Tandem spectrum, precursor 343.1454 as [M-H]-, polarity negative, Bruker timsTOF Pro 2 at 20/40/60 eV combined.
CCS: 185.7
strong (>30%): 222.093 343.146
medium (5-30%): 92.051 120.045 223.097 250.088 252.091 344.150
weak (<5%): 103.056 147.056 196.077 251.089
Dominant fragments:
252.091 C15H12N2O2-; 250.088 C16H12NO2-; 222.093 C15H12NO-; 120.045 C7H6NO-; 92.051 C6H6N-
Anyone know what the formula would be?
C22H20N2O2
SMILES:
O=C(NC(Cc1ccccc1)C(=O)Nc1ccccc1)c1ccccc1
Exam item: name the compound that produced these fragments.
N,3-diphenyl-2-(phenylformamido)propanamide
